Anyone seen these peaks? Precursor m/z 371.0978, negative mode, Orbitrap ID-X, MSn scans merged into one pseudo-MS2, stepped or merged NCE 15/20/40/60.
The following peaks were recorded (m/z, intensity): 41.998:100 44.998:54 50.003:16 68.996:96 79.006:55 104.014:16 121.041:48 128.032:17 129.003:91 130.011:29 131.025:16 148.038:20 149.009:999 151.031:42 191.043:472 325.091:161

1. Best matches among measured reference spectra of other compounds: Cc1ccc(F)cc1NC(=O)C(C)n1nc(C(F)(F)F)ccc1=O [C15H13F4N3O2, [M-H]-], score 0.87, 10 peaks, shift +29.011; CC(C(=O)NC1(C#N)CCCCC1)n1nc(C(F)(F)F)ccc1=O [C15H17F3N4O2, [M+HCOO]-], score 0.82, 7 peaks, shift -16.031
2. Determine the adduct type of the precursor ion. [M+HCOO]-
3. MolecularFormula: C14H13F3N4O2
4. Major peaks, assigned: 325.091 C14H12F3N4O2-, 191.043 C7H6F3N2O-, 151.031 C7H4FN2O-, 121.041 C6H5N2O-, 79.006 C4HNO-, 68.996 CF3-, 41.998 CNO-
5. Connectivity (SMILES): CC(C(=O)NCc1ccncc1)n1nc(C(F)(F)F)ccc1=O
